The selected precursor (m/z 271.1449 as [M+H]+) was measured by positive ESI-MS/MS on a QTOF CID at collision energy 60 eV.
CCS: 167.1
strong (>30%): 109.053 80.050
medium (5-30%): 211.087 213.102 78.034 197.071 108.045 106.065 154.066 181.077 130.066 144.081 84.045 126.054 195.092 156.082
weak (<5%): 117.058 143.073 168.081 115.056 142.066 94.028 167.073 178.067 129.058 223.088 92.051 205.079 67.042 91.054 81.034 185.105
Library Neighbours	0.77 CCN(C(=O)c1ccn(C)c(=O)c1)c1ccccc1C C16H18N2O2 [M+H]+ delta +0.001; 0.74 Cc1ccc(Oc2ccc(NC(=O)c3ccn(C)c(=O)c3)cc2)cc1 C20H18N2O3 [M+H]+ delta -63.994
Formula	C16H18N2O2
Smiles	CCCc1ccccc1NC(=O)c1ccn(C)c(=O)c1
